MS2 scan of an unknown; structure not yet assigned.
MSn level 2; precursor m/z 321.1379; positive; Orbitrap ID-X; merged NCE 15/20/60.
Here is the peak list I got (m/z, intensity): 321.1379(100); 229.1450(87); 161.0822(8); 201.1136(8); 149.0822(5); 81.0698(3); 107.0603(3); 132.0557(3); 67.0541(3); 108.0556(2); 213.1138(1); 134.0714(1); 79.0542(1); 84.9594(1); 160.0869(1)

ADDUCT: [M+H]+
FORMULA: C15H20N4O2S
SMILES: C1CCC2(CCS(=O)(=O)C2)CN1c1nc(C)nc2[nH]ccc12
